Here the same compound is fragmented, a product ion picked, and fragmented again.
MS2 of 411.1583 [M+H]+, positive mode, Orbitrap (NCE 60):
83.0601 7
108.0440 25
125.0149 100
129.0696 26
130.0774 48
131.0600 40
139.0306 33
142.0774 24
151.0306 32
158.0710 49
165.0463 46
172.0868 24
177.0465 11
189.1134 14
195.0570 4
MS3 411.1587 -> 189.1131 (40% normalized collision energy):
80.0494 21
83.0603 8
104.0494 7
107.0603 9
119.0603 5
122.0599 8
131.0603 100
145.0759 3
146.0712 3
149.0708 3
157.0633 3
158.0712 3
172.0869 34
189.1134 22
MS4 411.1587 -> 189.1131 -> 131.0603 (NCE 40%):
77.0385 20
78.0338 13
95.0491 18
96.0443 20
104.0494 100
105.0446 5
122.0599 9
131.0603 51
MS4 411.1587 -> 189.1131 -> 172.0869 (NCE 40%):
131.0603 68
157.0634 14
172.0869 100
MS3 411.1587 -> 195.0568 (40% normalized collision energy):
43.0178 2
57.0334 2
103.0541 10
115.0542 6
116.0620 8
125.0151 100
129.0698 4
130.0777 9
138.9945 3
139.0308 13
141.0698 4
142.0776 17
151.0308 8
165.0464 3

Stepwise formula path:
C22H24ClN4O2+ -(C12H11ClO2)-> C10H13N4+ -(C2H6N2)-> C8H7N2+
C22H24ClN4O2+ -(C12H11ClO2)-> C10H13N4+ -(H3N)-> C10H10N3+
C22H24ClN4O2+ -(C11H12N4O)-> C11H12ClO+
What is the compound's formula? C22H23ClN4O2. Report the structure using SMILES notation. Cc1nccn1-c1ncccc1CNC(=O)C1(c2ccccc2Cl)CCOCC1.
